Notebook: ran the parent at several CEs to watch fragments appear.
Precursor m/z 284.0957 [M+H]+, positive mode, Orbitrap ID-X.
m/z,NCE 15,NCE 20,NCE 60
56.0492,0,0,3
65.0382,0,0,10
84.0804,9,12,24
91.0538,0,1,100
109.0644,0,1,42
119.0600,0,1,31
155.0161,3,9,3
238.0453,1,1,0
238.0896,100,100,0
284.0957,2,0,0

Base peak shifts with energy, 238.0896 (C12H16NO2S+) first, then 91.0538 (C7H7+) at the top of the ramp.
FRAGMENTS: 238.0896 C12H16NO2S+, 91.0538 C7H7+, 84.0804 C5H10N+, 65.0382 C5H5+
FORMULA: C13H17NO4S
SMILES: Cc1ccc(S(=O)(=O)N2CCCCC2C(=O)O)cc1
